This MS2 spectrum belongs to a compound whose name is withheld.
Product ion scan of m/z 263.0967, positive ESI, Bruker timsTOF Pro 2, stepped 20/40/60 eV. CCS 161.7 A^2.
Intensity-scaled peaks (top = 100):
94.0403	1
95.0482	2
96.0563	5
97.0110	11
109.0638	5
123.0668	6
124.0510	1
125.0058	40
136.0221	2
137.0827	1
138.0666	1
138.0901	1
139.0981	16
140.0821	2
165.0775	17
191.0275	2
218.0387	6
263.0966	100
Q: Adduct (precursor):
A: [M+H]+
Q: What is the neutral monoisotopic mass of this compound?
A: 262.0888
Q: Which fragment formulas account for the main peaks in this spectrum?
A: 218.0387 C10H8N3OS+, 165.0775 C7H9N4O+, 139.0981 C6H11N4+, 125.0058 C6H5OS+, 97.0110 C5H5S+
Q: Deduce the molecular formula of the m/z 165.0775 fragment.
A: C7H9N4O+
Q: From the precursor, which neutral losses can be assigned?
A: C2H7N (dimethylamine or ethylamine) to 218.0387
Q: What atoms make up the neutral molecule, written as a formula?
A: C12H14N4OS
Q: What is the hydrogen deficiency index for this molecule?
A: 8
Q: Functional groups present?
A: amide; thiophene; pyrimidine
Q: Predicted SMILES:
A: Cc1cscc1C(=O)Nc1cncnc1N(C)C
Q: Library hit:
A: N-[4-(dimethylamino)pyrimidin-5-yl]-4-methylthiophene-3-carboxamide
